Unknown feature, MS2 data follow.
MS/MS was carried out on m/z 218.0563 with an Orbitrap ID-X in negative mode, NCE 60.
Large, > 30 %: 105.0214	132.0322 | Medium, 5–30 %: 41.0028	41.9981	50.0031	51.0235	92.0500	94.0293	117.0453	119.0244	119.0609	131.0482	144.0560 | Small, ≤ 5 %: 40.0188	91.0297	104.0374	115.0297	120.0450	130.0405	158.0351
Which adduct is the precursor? [M-H]-
exact_mass_neutral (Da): 219.0644
Elemental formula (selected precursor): C10H8N3O3-
Which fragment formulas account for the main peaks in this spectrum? 144.0560 C8H6N3-; 131.0482 C7H5N3-; 105.0214 C6H3NO-; 94.0293 C5H4NO-; 41.9981 CNO-
How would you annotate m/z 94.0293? C5H4NO-
What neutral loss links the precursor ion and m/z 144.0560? C2H2O3
Indicative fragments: 41.9981 = cyanate
What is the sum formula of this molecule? C10H9N3O3
How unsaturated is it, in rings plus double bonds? 8
Which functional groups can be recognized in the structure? carboxylic acid, pyridine, pyrazole
Which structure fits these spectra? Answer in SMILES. n1cc(-n2cc(C(=O)O)ccc2=O)cn1C
